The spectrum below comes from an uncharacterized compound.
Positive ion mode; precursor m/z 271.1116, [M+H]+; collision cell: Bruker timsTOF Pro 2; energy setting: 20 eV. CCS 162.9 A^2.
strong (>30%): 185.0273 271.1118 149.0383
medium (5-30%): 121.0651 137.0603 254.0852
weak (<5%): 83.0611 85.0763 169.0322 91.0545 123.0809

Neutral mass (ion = [M+H]+): 271.1116 - 1.0073 = 270.1043 Da.
Tolerance 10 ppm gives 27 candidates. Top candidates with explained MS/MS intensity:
C10H12F2N6O +1.0 ppm, 94%
C12H18N2O3S +1.9 ppm, 99%
C10H20F2N2S2 +2.7 ppm, 53%
C7H13F3N6O2 -3.3 ppm, 40%
Selected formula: C12H18N2O3S (error +1.9 ppm, RDBE 5).
Peak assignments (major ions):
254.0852 C12H16NO3S+, loss of ammonia (H3N)
185.0273 C8H9O3S+, loss of C4H10N2
121.0651 C8H9O+, loss of C4H10N2O2S
We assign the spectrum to 1-(4-methoxy-2-methylbenzenesulfonyl)pyrrolidin-3-amine, formula C12H18N2O3S, SMILES COc1ccc(S(=O)(=O)N2CCC(N)C2)c(C)c1.
